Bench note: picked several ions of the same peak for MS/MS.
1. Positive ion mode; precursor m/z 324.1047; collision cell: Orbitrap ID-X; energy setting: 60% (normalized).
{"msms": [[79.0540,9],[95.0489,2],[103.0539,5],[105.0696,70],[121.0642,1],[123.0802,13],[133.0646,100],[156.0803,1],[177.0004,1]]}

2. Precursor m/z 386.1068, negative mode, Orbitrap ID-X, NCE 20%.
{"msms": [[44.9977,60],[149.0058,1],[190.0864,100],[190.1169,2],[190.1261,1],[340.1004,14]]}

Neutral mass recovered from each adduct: 341.1080 from 324.1047 as [M+H-H2O]+; 341.1086 from 386.1068 as [M+HCOO]-.
Best-fit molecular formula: C19H19NO3S
Major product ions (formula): from the [M+H-H2O]+ precursor, 133.0646 C9H9O+; 105.0696 C8H9+; 103.0539 C8H7+
Annotation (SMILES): Cc1ccc(C(=O)NCC(O)c2cc(-c3ccco3)cs2)c(C)c1
